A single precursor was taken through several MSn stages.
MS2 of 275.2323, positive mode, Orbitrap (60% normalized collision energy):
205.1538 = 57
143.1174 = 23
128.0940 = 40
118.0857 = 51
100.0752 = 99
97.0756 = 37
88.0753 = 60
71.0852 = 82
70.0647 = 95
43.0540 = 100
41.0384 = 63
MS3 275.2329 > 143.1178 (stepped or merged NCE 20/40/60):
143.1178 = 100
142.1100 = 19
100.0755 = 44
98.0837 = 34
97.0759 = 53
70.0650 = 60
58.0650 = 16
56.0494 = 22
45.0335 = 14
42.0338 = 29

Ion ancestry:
C14H31N2O3+ -(C7H16O2)-> C7H15N2O+
Question: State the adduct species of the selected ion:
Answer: [M+H]+
Question: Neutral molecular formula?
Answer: C14H30N2O3
Question: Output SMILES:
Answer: OCCN1CCN(CC(O)COC(C)(C)CC)CC1
